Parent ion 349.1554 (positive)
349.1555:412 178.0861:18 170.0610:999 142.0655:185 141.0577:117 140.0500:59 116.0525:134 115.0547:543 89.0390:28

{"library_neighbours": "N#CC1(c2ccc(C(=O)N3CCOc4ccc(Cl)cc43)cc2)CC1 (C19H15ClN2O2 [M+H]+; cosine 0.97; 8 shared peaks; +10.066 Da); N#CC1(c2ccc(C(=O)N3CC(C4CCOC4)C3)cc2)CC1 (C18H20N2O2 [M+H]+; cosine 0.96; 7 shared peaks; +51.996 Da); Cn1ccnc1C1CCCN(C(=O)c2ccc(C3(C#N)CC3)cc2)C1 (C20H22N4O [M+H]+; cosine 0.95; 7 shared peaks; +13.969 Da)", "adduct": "[M+H]+", "candidate_formulas": "C21H20N2O3 (+2.1 ppm), C16H21ClN6O (+4.6 ppm), C11H18F6N6 (-4.6 ppm); 69 CHNOPSFCl formulas within 10 ppm", "formula": "C21H20N2O3", "fragments": "170.0610 C11H8NO+; 142.0655 C10H8N+; 115.0547 C9H7+", "rdbe": "13", "groups": "amide, methoxy, nitrile, benzene ring", "smiles": "COc1ccc2c(c1)N(C(=O)c1ccc(C3(C#N)CC3)cc1)CC(C)O2", "name": "1-[4-(6-methoxy-2-methyl-3,4-dihydro-2H-1,4-benzoxazine-4-carbonyl)phenyl]cyclopropane-1-carbonitrile", "instrument": "Bruker timsTOF Pro 2", "collision_energy": "stepped 20/40/60 eV", "ccs": "185.2"}
